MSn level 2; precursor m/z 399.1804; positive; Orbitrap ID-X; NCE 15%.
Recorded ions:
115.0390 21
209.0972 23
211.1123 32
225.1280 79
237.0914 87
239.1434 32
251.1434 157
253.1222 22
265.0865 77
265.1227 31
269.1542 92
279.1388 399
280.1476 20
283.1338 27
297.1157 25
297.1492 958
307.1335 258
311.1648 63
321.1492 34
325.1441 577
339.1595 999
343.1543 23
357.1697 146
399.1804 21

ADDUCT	[M+H-H2O]+
FORMULA	C23H28O7
CLASS	Lipids and lipid-like molecules / Steroids and steroid derivatives
GROUPS	ester; ketone; phenol; alcohol; methoxy; benzene ring
SMILES	COC(=O)C1(C)C(=O)C=CC2(C)c3c(O)cc(C(C)C)cc3C(O)C(OC(C)=O)C12
REPORTED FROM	Leonurus sibiricus, Chaiturus marrubiastrum
